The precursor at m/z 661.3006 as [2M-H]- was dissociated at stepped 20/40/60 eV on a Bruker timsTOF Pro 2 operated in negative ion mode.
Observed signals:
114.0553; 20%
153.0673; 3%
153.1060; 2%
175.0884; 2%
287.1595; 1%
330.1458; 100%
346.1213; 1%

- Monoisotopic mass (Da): 331.1532
- Formula, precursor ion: C34H41N6O8-
- Major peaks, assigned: 330.1458 C17H20N3O4-; 114.0553 C5H8NO2-
- Fragment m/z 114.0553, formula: C5H8NO2-
- Provide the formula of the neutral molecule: C17H21N3O4
- What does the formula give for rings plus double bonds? 9
- Predicted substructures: carboxylic acid, amide, urea, benzene ring, pyrrolidine
- Structure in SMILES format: O=C(O)C1CCCN1C(=O)CN1CCC(c2ccccc2)NC1=O
